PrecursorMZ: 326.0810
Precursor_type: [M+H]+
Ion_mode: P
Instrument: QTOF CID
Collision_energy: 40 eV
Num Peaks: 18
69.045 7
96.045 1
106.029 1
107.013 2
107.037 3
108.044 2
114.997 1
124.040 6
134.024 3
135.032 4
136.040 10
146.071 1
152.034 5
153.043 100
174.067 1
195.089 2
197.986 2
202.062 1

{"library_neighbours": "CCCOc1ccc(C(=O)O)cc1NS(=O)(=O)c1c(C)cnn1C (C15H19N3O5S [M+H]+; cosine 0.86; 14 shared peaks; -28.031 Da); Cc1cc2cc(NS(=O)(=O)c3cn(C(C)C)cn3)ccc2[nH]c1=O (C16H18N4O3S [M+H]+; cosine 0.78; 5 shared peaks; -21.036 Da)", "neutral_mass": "325.0732", "formula": "C13H15N3O5S", "smiles": "CCCOc1ccc(C(=O)O)cc1NS(=O)(=O)c1ncc[nH]1", "name": "3-(1H-imidazole-2-sulfonamido)-4-propoxybenzoic acid"}
